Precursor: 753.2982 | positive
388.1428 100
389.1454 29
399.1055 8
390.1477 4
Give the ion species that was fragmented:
[2M+Na]+
Mass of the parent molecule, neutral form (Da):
365.1540
Assigned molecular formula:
C21H20FN3O2
Identify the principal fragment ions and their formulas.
388.1428 C21H20FN3NaO2+
Instrument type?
Bruker timsTOF Pro 2
CE:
20/40/60 eV combined
Collision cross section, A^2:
283.5
